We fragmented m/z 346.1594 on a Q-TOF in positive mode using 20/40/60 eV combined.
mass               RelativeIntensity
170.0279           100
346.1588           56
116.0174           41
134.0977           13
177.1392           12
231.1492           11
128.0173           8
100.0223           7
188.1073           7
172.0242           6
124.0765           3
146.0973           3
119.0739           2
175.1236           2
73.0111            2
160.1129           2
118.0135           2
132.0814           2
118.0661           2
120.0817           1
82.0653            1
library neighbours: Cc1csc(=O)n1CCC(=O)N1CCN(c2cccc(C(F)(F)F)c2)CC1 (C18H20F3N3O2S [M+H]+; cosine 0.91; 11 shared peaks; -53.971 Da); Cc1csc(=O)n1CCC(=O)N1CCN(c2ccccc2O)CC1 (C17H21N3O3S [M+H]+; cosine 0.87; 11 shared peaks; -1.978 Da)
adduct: [M+H]+
candidate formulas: C18H23N3O2S (+3.0 ppm), C10H19N9O5 (+3.5 ppm), C14H23N3O7 (-4.3 ppm); 58 CHNOPSFCl formulas within 10 ppm
formula: C18H23N3O2S
precursor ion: C18H24N3O2S+
fragments: 231.1492 C14H19N2O+; 177.1392 C11H17N2+; 170.0279 C7H8NO2S+; 134.0977 C9H12N+; 116.0174 C4H6NOS+
smiles: Cc1cccc(N2CCN(C(=O)CCn3c(C)csc3=O)CC2)c1
name: 4-methyl-3-{3-[4-(3-methylphenyl)piperazin-1-yl]-3-oxopropyl}-2,3-dihydro-1,3-thiazol-2-one
